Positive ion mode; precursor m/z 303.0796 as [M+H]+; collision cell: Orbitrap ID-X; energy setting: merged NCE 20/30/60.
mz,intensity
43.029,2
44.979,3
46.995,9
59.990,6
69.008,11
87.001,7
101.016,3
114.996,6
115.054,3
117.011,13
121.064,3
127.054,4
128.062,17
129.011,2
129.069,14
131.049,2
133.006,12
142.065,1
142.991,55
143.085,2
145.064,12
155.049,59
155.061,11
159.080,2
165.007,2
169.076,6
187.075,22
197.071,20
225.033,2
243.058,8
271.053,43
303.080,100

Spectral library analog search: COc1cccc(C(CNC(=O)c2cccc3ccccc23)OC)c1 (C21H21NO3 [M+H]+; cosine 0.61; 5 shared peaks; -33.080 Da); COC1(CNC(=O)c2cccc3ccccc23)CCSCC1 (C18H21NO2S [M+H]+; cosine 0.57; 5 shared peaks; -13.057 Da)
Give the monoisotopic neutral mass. 302.0725
Candidate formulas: C15H14N2O3S (-0.6 ppm), C10H21Cl2N2O2P (+1.8 ppm), C11H18F3O2PS (+2.0 ppm), C8H14N8OS2 (-2.9 ppm); 30 CHNOPSFCl formulas within 5 ppm
What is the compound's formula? C15H14N2O3S
What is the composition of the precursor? C15H15N2O3S+
Which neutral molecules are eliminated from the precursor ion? CH4O (methanol) to 271.053
Best-matching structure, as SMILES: COC(=O)C1=C(C)N=C2SCC(=O)N2C1c1ccccc1
